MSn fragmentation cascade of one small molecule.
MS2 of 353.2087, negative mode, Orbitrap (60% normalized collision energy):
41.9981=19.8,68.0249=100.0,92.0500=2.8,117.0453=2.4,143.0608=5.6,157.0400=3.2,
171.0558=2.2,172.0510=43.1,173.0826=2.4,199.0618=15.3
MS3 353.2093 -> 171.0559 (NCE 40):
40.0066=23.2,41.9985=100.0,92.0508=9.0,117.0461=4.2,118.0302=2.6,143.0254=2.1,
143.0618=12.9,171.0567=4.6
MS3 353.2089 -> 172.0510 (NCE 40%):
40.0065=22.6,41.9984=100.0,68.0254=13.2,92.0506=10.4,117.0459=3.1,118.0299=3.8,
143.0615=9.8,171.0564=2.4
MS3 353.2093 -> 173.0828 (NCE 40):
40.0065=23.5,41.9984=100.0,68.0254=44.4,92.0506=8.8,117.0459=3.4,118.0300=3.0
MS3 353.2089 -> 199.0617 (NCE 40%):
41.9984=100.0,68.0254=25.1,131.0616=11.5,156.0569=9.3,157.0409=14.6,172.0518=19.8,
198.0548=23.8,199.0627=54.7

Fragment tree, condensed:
C19H25N6O- -(C10H16N2O)-> C9H9N4-
C19H25N6O- -(C9H18N2)-> C10H7N4O-
ADDUCT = [M-H]-
FORMULA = C19H26N6O
SMILES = c1ccc(Cn2cncn2)cc1NC(=O)N1CCCC(N2CCCC2)C1
